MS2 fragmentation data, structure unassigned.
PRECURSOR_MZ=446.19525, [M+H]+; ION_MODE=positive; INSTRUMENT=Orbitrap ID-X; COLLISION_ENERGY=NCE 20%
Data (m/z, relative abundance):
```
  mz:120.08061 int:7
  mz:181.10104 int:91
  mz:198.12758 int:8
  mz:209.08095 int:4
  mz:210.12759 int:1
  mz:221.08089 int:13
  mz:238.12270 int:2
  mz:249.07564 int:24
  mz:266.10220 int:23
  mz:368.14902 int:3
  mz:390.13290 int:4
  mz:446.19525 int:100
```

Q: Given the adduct [M+H]+, what is the neutral mass? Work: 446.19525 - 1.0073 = 445.1880 Da.
5 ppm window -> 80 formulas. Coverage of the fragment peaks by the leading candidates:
C17H25F2N7O5 -1.2 ppm, 99%
C25H29F2NO2S -1.6 ppm, 100%
C27H27NO5 -2.1 ppm, 100%
C18H29FN5O5P -2.4 ppm, 100%
Rather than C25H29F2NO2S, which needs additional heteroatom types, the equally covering C27H27NO5 is selected (-2.1 ppm, RDBE 15).
Assign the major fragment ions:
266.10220 C13H16NO5+, loss of C14H12
249.07564 C13H13O5+, loss of C14H15N
221.08089 C12H13O4+, loss of C15H15NO
198.12758 C14H16N+, loss of C13H12O5
181.10104 C14H13+, loss of C13H15NO5
Q: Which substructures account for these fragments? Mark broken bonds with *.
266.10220 *NC(=O)COc1cc(O)c2c(c1)OC(C)(C)CC2=O
249.07564 *C(=O)COc1cc(O)c2c(c1)OC(C)(C)CC2=O
221.08089 *COc1cc(O)c2c(c1)OC(C)(C)CC2=O
198.12758 *NCC(c1ccccc1)c1ccccc1
Top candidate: N-(2,2-diphenylethyl)-2-[(5-hydroxy-2,2-dimethyl-4-oxo-3,4-dihydro-2H-chromen-7-yl)oxy]acetamide, C27H27NO5, SMILES CC1(C)CC(=O)c2c(O)cc(OCC(=O)NCC(c3ccccc3)c3ccccc3)cc2O1
